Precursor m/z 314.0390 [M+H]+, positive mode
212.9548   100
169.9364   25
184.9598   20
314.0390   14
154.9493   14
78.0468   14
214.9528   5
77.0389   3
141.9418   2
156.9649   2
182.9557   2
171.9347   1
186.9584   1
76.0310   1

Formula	C13H16BrNO3
Fragments	212.9548 C8H6BrO2+, 184.9598 C7H6BrO+, 169.9364 C6H3BrO+, 154.9493 C6H4Br+, 78.0468 C6H6+
Smiles	COc1ccc(Br)c(C(=O)N2CCOC(C)C2)c1
Instrument	Bruker timsTOF Pro 2
Collision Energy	20/40/60 eV combined
Ccs	158.5
